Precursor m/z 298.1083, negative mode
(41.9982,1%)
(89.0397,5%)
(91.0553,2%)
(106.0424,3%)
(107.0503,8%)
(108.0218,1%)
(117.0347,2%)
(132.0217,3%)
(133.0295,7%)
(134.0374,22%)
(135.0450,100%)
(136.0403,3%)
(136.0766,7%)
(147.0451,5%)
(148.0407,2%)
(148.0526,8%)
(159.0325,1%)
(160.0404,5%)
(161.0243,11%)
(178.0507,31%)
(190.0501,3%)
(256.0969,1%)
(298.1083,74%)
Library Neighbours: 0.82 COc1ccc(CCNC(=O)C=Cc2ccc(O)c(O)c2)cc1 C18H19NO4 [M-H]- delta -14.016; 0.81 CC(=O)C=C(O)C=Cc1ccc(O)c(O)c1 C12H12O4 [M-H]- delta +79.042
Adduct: [M-H]-
Formula: C17H17NO4
Fragments: 178.0507 C9H8NO3-; 161.0243 C9H5O3-; 135.0450 C8H7O2-; 134.0374 C8H6O2-; 107.0503 C7H7O-
Name: n-trans-caffeoyltyramine
Smiles: O=C(C=Cc1ccc(O)c(O)c1)NCCc1ccc(O)cc1
Reported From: Lycium chinense, Limoniastrum guyonianum, Ceratostigma willmottianum, Annona montana, among others
Instrument: Orbitrap ID-X, MSn scans merged into one pseudo-MS2
Collision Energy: stepped or merged NCE 20/40/45/60
